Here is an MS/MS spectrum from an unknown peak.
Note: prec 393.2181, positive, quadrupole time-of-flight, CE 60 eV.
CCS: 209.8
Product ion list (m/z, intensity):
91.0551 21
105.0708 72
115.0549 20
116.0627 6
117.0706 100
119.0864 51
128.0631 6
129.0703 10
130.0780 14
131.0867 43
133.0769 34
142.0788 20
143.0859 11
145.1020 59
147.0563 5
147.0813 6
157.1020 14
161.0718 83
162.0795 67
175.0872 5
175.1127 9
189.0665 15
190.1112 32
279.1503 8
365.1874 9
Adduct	[M+H]+
Neutral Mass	392.2100
Precursor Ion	C24H29N2O3+
Fragments	162.0795 C9H10N2O+; 161.0718 C9H9N2O+; 145.1020 C11H13+; 117.0706 C9H9+; 105.0708 C8H9+
Diagnostic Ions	91.0551 = benzyl/tropylium
Formula	C24H28N2O3
Groups	amide; lactam; benzene ring
Smiles	CCN1C(=O)CCc2cc(NC(=O)C3(c4ccc(C)cc4)CCOCC3)ccc21
